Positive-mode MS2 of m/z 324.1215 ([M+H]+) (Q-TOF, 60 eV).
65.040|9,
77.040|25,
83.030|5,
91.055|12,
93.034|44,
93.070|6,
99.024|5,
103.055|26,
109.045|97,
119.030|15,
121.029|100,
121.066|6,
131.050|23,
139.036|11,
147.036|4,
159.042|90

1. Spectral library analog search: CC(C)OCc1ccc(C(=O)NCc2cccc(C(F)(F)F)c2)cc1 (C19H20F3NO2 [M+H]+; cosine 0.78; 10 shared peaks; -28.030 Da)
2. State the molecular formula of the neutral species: C17H16F3NO2
3. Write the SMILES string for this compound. CCOc1ccccc1C(=O)NCc1ccc(C(F)(F)F)cc1
